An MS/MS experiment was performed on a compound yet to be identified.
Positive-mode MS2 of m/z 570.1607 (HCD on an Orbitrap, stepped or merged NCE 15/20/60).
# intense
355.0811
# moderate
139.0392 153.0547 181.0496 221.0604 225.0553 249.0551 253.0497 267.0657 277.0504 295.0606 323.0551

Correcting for [M+NH4]+, the parent compound comes out at 570.1607 - 18.0338 = 552.1269 Da.
Q: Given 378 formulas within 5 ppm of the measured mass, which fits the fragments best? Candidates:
C30H27ClFO5P 0.0 ppm, 100%
C15H22F5N8O7P -0.1 ppm, 100%
C24H20F4N4O7 +0.1 ppm, 100%
C28H24O12 +0.2 ppm, 100%
C23H21N8O7P -0.4 ppm, 100%
Rather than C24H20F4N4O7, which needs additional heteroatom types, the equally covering C28H24O12 is selected (+0.2 ppm, RDBE 17).
Observed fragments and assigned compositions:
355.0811 C19H15O7+, loss of C9H13NO5
323.0551 C18H11O6+, loss of C10H17NO6
295.0606 C17H11O5+, loss of C11H17NO7
277.0504 C17H9O4+, loss of C11H19NO8
249.0551 C16H9O3+, loss of C12H19NO9
221.0604 C15H9O2+, loss of C13H19NO10
181.0496 C9H9O4+, loss of C19H19NO8
153.0547 C8H9O3+, loss of C20H19NO9
139.0392 C7H7O3+, loss of C21H21NO9
The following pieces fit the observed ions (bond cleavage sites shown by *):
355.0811 *C(=O)C=Cc1ccc(O)c2c1C(C(=O)OC)C(c1ccc(O)c(O)c1)O2
323.0551 *C(=O)C=Cc1ccc(O)c2c1C(C(*)=O)C(c1ccc(O)c(O)c1)O2
181.0496 *C(Cc1ccc(O)c(O)c1)C(=O)O
153.0547 *OC(*)Cc1ccc(O)c(O)c1
Compound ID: Monomethyl lithospermate; molecular formula C28H24O12; SMILES COC(=O)C1c2c(C=CC(=O)OC(Cc3ccc(O)c(O)c3)C(=O)O)ccc(O)c2OC1c1ccc(O)c(O)c1
Natural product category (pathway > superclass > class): Shikimates and Phenylpropanoids > Lignans > Neolignans
Reported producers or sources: Salvia miltiorrhiza, Lithospermum erythrorhizon
